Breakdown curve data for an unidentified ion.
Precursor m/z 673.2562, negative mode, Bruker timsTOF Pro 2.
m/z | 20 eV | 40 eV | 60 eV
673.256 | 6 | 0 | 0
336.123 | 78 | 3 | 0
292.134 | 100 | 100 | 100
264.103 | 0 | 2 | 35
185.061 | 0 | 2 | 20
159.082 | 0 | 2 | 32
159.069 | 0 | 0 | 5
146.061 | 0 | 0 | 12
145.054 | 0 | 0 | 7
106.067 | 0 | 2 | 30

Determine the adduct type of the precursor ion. [2M-H]-. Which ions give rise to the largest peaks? 336.123 C20H18NO4-; 292.134 C19H18NO2-; 264.103 C17H14NO2-; 185.061 C12H9O2-; 159.082 C11H11O-; 146.061 C9H8NO-; 106.067 C7H8N-. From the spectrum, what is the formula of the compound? C20H19NO4. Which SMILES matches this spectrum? O=C(O)Cc1cccc(NC(=O)C2CC23CCOc2ccccc23)c1.
